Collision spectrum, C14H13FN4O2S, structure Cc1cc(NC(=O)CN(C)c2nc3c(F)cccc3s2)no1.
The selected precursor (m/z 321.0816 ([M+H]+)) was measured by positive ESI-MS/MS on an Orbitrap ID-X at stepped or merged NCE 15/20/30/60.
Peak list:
'223.0335','100' '195.0387','90' '154.0121','46' '321.0813','26' '168.0279','6' '162.0121','5' '134.0059','3'
